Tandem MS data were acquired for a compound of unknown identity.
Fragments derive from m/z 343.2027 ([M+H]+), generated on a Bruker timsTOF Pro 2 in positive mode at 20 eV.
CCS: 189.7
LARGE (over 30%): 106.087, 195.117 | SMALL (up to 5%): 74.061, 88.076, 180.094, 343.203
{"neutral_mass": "342.1943", "precursor_ion": "C20H27N2O3+", "fragments": "195.117 C15H15+; 106.087 C4H12NO2+", "formula": "C20H26N2O3", "rdbe": "9", "groups": "alcohol; methoxy; urea; benzene ring", "smiles": "c1(C)cccc(C(NC(=O)NCC(O)COC)c2cccc(C)c2)c1"}
